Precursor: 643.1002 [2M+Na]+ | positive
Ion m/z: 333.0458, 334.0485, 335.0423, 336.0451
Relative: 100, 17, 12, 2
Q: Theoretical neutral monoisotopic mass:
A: 310.0558
Q: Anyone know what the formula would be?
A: C12H14N4O2S2
Q: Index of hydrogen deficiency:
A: 8
Q: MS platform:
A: Bruker timsTOF Pro 2
Q: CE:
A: 20 eV
Q: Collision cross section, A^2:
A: 243.0
